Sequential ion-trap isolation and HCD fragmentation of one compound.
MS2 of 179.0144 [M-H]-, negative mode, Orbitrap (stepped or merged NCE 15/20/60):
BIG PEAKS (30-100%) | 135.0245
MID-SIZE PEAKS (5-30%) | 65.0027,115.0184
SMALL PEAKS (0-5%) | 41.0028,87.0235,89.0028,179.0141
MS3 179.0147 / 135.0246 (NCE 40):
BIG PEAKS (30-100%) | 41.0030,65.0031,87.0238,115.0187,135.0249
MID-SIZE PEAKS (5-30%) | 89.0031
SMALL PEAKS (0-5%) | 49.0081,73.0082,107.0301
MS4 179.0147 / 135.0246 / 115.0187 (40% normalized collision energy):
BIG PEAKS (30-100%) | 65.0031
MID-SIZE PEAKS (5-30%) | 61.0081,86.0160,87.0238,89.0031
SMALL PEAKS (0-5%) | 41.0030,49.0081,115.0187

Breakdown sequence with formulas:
C9H4FO3-, minus CO2 gives C8H4FO-, minus FH gives C8H3O-
Question: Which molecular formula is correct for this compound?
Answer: C9H5FO3
Question: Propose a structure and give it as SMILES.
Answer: O=C(O)c1cc2cccc(F)c2o1
Question: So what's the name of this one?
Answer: 7-Fluorobenzofuran-2-carboxylic acid
